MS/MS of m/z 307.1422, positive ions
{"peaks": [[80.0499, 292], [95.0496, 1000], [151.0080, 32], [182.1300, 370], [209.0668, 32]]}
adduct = [M+Na]+
neutral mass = 284.1525
candidate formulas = C17H20N2O2 (+1.8 ppm), C7H18F2N8O2 (+3.2 ppm), C12H21ClN6 (+4.8 ppm); 22 CHNOPSFCl formulas within 10 ppm
formula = C17H20N2O2
smiles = COC1(C(C)NC(=O)c2nccc3ccccc23)CCC1
name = N-[1-(1-methoxycyclobutyl)ethyl]isoquinoline-1-carboxamide
instrument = Bruker timsTOF Pro 2
collision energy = 40 eV
ccs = 179.8
